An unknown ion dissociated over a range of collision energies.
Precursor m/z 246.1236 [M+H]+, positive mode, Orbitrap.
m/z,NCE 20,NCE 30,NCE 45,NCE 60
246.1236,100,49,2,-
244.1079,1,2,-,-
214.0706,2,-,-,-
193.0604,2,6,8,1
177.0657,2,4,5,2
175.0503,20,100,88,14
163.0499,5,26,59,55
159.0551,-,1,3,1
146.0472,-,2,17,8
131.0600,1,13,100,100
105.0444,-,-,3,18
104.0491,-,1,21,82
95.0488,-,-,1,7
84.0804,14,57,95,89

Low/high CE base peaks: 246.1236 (C13H16N3O2+) / 131.0600 (C8H7N2+).
Q: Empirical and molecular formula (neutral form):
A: C13H15N3O2
Q: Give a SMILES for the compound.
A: O=C(O)c1cccn2cc(CN3CCCC3)nc12
Q: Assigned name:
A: 2-(pyrrolidin-1-ylmethyl)imidazo[1,2-a]pyridine-8-carboxylic acid
